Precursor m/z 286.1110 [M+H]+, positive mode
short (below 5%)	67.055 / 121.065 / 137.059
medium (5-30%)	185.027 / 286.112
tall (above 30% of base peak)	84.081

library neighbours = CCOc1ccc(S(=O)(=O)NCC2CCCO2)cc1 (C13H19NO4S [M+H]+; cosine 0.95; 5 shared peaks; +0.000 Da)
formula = C13H19NO4S
fragments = 185.027 C8H9O3S+; 84.081 C5H10N+
smiles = COc1ccc(S(=O)(=O)NCC2CCCO2)cc1C
instrument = Bruker timsTOF Pro 2
collision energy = 20 eV
ccs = 168.5
